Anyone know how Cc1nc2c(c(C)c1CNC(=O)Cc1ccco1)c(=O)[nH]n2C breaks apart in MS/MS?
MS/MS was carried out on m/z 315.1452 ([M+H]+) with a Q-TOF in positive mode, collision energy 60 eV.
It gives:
m/z;RA;Annotation
77.039;6;
91.054;10;
93.057;5;C6H7N+
104.050;11;C7H6N+
105.045;6;
106.053;6;
117.058;5;
118.065;35;
119.061;7;
119.073;22;
121.076;8;
132.081;7;
133.089;12;
146.069;18;
147.078;7;
163.075;9;
174.066;7;C9H8N3O+
175.075;100;
190.098;30;C10H12N3O+
